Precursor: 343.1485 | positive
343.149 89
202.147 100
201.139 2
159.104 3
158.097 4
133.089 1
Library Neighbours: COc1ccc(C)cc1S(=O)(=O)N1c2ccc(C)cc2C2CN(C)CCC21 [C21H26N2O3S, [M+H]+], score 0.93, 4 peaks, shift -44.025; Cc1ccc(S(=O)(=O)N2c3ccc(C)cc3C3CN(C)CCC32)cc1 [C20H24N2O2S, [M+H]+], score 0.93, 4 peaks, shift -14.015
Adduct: [M+H]+
Neutral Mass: 342.1402
Formula: C19H22N2O2S
Groups: tertiary amine, aniline nitrogen, sulfonamide, benzene ring, piperidine
Smiles: Cc1ccc2c(c1)C1CN(C)CCC1N2S(=O)(=O)c1ccccc1
Name: 5-(benzenesulfonyl)-2,8-dimethyl-1H,2H,3H,4H,4aH,5H,9bH-pyrido[4,3-b]indole
Instrument: Bruker timsTOF Pro 2
Collision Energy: 20 eV
Ccs: 178.1
